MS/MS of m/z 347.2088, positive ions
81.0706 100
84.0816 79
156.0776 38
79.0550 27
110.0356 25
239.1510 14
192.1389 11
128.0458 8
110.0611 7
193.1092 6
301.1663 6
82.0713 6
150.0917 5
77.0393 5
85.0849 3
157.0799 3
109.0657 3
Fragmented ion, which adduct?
[M+H]+
What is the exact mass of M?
346.2005
Write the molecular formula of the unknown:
C18H26N4O3
What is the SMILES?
CCOC(=O)c1c[nH]n(C2CCN(C(=O)C3CC=CCC3)CC2)c1=N
Instrument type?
Bruker timsTOF Pro 2
Collision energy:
40 eV
CCS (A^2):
184.8
